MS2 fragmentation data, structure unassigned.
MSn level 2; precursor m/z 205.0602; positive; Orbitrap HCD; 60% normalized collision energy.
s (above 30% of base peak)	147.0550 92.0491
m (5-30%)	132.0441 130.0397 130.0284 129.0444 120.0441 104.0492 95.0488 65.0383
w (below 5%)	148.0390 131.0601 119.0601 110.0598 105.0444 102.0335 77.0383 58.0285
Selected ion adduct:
[M+H]+
Neutral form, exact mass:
204.0535
Assigned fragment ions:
147.0550 C8H7N2O+; 130.0284 C8H4NO+; 129.0444 C8H5N2+; 77.0383 C6H5+
Assign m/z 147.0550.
C8H7N2O+
Provide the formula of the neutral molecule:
C10H8N2O3
rdbe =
8
Substructures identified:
carboxylic acid; benzene ring; pyrimidine
Translate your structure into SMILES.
O=C(O)Cn1cnc2ccccc2c1=O
